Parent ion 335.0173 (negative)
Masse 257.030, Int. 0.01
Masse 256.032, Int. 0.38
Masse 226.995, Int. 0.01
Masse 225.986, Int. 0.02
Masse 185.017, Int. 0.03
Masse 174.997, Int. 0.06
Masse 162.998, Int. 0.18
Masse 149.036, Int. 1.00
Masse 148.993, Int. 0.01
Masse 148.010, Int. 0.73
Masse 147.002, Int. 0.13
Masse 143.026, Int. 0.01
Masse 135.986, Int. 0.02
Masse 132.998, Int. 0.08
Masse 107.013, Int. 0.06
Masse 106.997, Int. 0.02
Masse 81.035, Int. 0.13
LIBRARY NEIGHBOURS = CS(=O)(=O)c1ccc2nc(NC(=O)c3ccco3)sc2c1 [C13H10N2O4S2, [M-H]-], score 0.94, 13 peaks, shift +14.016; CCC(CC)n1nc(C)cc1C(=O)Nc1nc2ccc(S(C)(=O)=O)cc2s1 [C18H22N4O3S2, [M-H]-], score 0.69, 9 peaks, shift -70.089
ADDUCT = [M-H]-
CANDIDATE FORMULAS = C13H12Cl2F2N2O2 (+0.6 ppm), C14H12N2O4S2 (+2.2 ppm), C10H12N2O9S (-5.3 ppm), C8H17ClN2O6S2 (+8.7 ppm); 120 CHNOPSFCl formulas within 10 ppm
FORMULA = C14H12N2O4S2
SMILES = Cc1ccc(C(=O)Nc2nc3ccc(S(C)(=O)=O)cc3s2)o1
NAME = N-(6-methanesulfonyl-1,3-benzothiazol-2-yl)-5-methylfuran-2-carboxamide
INSTRUMENT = Bruker timsTOF Pro 2
COLLISION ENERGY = 60 eV
CCS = 180.4
